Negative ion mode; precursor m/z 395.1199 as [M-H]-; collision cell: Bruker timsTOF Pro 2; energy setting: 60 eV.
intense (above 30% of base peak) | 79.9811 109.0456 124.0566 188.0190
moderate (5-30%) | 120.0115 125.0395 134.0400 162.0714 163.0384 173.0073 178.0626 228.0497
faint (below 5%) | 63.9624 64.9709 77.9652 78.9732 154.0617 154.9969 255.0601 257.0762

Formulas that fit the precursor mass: C17H21FN4O4S (+1.1 ppm), C15H23F3N4OS2 (+1.6 ppm), C17H18F2N4O5 (+6.7 ppm); 167 CHNOPSFCl formulas within 10 ppm
Candidate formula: C17H21FN4O4S
Annotated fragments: 228.0497 C10H11FNO2S-, 188.0190 C7H7FNO2S-, 173.0073 C7H6FO2S-, 109.0456 C7H6F-, 79.9811 H2NO2S-
Which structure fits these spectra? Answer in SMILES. Cc1ccc(F)cc1S(=O)(=O)NC1CCN(c2cc(=O)n(C)c(=O)n2C)C1
